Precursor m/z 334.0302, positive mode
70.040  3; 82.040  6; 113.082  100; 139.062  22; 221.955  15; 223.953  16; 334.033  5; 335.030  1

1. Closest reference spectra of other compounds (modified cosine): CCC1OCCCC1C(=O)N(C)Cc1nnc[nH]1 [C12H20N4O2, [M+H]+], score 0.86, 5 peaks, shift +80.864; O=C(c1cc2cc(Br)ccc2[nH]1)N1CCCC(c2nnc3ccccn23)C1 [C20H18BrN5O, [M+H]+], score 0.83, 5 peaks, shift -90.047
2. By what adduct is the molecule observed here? [M+H]+
3. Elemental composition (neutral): C13H12BrN5O
4. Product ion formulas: 221.955 C9H5BrNO+; 139.062 C5H7N4O+; 113.082 C4H9N4+; 82.040 C3H4N3+; 70.040 C2H4N3+
5. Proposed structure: CN(Cc1nnc[nH]1)C(=O)c1cc2cc(Br)ccc2[nH]1
6. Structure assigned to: 5-bromo-N-methyl-N-[(4H-1,2,4-triazol-3-yl)methyl]-1H-indole-2-carboxamide
7. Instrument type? Bruker timsTOF Pro 2
8. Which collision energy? 20 eV
9. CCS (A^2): 171.1
